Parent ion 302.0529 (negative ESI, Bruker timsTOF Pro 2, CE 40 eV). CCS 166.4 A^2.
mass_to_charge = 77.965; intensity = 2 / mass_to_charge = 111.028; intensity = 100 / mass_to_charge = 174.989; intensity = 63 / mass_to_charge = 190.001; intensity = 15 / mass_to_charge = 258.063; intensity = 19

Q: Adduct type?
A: [M-H]-
Q: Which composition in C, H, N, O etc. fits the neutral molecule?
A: C12H17NO4S2
Q: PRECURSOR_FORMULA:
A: C12H16NO4S2-
Q: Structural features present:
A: carboxylic acid; sulfonamide; pyrrolidine; thiophene
Q: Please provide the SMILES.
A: CCc1ccc(S(=O)(=O)N2CC(C)C(C(=O)O)C2)s1
